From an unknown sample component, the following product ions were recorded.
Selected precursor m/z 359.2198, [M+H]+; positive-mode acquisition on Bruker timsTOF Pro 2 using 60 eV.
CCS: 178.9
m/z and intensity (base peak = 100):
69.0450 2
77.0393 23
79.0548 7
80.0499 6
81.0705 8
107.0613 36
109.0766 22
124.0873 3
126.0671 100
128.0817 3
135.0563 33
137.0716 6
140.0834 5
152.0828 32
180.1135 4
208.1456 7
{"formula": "C18H26N6O2", "smiles": "Cc1cc(C(=O)NC2CCCCC2Cc2nn(C)c(=O)n2C)c(C)nn1"}
